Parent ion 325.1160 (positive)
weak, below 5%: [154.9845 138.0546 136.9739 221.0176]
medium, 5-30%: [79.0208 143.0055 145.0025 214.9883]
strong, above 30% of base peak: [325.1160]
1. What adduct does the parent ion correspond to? [M+Na]+
2. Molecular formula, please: C16H18N2O4
3. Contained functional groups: amide; furan
4. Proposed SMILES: O=C(NC1CCCCC1NC(=O)c1ccco1)c1ccco1
5. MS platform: Orbitrap ID-X
6. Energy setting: 20% (normalized)
